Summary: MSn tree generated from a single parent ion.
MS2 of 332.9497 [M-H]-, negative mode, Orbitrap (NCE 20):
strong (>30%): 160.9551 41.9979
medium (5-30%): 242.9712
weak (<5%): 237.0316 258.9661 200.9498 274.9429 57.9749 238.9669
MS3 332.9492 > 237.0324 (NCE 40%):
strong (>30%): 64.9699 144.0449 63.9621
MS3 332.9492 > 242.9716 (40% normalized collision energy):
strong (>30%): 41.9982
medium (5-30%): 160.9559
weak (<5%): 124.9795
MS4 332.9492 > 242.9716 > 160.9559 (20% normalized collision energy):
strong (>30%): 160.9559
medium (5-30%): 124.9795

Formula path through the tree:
C11H7Cl2N2O4S- -(C2H2O2S)-> C9H5Cl2N2O2- -(C3H2N2O)-> C6H3Cl2O-
- What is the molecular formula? C11H8Cl2N2O4S
- Is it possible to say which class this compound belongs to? Benzene and substituted derivatives / Halobenzenes
- Assigned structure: C(Oc1ccc(Cl)cc1Cl)c1nnc(SCC(=O)O)o1
